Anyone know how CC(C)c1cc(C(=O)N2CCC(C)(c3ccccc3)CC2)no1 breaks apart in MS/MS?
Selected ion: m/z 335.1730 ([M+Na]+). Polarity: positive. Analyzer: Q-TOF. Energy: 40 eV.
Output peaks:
strong (>30%): 117.0698 145.0659
medium (5-30%): 131.0848 160.1133 91.0541 105.0337 202.1249 159.1162 144.0899
Ion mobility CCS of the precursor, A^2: 186.4
